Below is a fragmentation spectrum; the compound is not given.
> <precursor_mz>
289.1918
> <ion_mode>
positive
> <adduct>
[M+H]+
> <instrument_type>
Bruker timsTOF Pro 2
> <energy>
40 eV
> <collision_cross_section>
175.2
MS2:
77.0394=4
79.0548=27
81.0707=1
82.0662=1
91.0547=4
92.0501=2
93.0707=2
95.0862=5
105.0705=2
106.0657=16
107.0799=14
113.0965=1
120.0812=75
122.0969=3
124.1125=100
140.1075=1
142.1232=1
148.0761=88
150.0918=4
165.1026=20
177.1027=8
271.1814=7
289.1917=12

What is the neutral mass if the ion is [M+H]+? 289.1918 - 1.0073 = 288.1845 Da.
Accurate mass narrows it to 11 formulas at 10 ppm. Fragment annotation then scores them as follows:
C10H24N8S +0.2 ppm, 60%
C14H25FN2O3 -1.4 ppm, 36%
C17H24N2O2 +2.6 ppm, 94%
C10H21FN8O +7.9 ppm, 67%
C12H22F2N6 -10.0 ppm, 60%
Fragments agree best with C17H24N2O2, which has 7 rings plus double bonds and a +2.6 ppm error.
Going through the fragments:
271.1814 C17H23N2O+, loss of water (H2O)
177.1027 C10H13N2O+, loss of C7H12O
165.1026 C9H13N2O+, loss of C8H12O
148.0761 C9H10NO+, loss of C8H15NO
124.1125 C8H14N+, loss of C9H11NO2
120.0812 C8H10N+, loss of C9H15NO2
106.0657 C7H8N+, loss of C10H17NO2
95.0862 C7H11+, loss of C10H14N2O2
79.0548 C6H7+, loss of C11H18N2O2
The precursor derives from 1-{4-hydroxy-1-azaspiro[4.4]nonan-1-yl}-3-(5-methylpyridin-3-yl)propan-1-one (C17H24N2O2), SMILES Cc1cncc(CCC(=O)N2CCC(O)C23CCCC3)c1.
